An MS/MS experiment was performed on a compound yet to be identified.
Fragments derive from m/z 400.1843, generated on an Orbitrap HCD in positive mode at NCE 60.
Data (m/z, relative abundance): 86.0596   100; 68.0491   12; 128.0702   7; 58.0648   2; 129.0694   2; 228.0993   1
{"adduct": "[M+H]+", "precursor_ion": "C19H25F3N3O3+", "fragments": "128.0702 C6H10NO2+; 86.0596 C4H8NO+; 68.0491 C4H6N+", "formula": "C19H24F3N3O3", "groups": "amide, alcohol, tertiary amine, benzene ring, pyrrolidine, trifluoromethyl", "smiles": "CC(=O)N1CC(O)CC1C(=O)NC1CN(CC(F)(F)F)CC1c1ccccc1"}
